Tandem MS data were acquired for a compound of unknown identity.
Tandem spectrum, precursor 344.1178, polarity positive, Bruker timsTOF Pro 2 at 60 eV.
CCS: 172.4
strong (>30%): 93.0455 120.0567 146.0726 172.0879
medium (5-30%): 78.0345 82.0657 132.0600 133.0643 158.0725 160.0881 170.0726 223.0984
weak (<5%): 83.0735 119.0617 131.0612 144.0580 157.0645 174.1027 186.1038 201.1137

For [M+H]+ the neutral molecule weighs 344.1178 - 1.0073 = 343.1105.
Candidate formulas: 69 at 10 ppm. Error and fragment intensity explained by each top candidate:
C16H17N5O2S +0.7 ppm, 100%
C15H19ClFN3O3 +1.8 ppm, 100%
C14H19FN3O4P +2.3 ppm, 100%
C11H12F3N9O -3.4 ppm, 100%
C15H19ClF5N -6.1 ppm, 100%
Tie-break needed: C16H17N5O2S = C11H12F3N9O on fragment coverage. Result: C16H17N5O2S (+0.7 ppm, RDBE 11).
My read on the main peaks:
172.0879 C10H10N3+, loss of C6H8N2O2S
170.0726 C10H8N3+, loss of C6H10N2O2S
160.0881 C9H10N3+, loss of C7H8N2O2S
158.0725 C9H8N3+, loss of C7H10N2O2S
146.0726 C8H8N3+, loss of C8H10N2O2S
120.0567 C6H6N3+, loss of C10H12N2O2S
78.0345 C5H4N+, loss of C11H14N4O2S
The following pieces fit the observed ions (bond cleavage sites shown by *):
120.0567 *c1nnc2ccccn12
78.0345 *c1ccccn1
With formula C16H17N5O2S, the structure that explains the spectrum is O=S(=O)(c1ccccn1)N1CCCC(c2nnc3ccccn23)C1.
